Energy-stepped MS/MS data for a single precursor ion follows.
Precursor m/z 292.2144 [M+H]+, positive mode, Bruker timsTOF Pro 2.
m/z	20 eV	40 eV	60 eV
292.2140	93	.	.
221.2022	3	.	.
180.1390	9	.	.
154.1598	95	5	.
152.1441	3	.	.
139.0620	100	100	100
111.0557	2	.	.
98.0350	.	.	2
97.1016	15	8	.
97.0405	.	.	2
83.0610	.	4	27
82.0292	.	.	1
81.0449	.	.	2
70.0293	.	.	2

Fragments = 154.1598 C10H20N+, 139.0620 C5H7N4O+, 97.1016 C7H13+, 83.0610 C4H7N2+
Formula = C15H25N5O
Smiles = Cc1c(NC(=O)N(CC2CCCCC2)C2CC2)nnn1C
